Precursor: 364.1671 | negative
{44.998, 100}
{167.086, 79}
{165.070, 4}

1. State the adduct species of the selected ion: [M+HCOO]-
2. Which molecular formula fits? C20H21N3O
3. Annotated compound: N-[3-(1H-imidazol-1-yl)propyl]-2,2-diphenylacetamide
4. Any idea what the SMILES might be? O=C(NCCCn1ccnc1)C(c1ccccc1)c1ccccc1
5. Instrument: Orbitrap ID-X
6. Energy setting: NCE 60
